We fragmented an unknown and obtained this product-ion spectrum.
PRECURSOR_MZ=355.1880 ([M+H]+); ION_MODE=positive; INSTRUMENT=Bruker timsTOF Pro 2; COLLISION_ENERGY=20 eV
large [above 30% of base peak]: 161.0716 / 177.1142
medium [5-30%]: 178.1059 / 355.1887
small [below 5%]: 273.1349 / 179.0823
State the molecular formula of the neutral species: C18H22N6O2
What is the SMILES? Cn1cc(C2NC(=O)CCC2NC(=O)c2ccc(NC3CC3)nc2)cn1
